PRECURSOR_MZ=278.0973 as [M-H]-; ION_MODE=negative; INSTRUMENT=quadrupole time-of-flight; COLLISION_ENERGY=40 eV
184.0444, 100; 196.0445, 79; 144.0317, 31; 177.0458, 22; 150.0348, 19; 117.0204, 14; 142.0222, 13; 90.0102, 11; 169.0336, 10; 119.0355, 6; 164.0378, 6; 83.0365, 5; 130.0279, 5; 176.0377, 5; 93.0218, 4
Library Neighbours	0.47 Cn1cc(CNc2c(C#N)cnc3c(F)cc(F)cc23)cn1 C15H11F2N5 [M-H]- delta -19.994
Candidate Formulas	C11H11F2N7 (+0.6 ppm), C13H17N3O2S (+1.5 ppm), C13H14FN3O3 (+9.5 ppm); 23 CHNOPSFCl formulas within 10 ppm
Formula	C11H11F2N7
Fragments	196.0445 C7H4F2N5-; 184.0444 C6H4F2N5-; 177.0458 C7H4FN5-; 144.0317 C6H2N5-; 117.0204 C5HN4-
Smiles	FC(F)c1cc(NCCc2cc[nH]n2)n2ncnc2n1
